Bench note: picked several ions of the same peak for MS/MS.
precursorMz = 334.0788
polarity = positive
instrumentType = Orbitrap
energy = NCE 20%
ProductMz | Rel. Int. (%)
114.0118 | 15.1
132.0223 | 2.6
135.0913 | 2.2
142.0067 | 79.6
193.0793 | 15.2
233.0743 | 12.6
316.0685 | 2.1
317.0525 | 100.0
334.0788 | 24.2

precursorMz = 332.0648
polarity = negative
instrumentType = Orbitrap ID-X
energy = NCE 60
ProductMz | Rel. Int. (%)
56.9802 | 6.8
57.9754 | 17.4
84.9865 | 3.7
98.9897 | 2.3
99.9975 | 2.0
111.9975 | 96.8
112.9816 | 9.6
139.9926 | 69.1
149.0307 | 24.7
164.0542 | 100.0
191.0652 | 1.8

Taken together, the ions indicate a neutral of 333.0715 from 334.0788 as [M+H]+, 333.0721 from 332.0648 as [M-H]-.
FORMULA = C14H15N5OS2
FRAGMENTS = from the [M-H]- precursor, 164.0542 C9H10NS-; 149.0307 C8H7NS-; 139.9926 C4H2N3OS-; 111.9975 C3H2N3S-; 57.9754 CNS-
SMILES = CC1CCc2c(sc(NC(=O)CSc3ncn[nH]3)c2C#N)C1
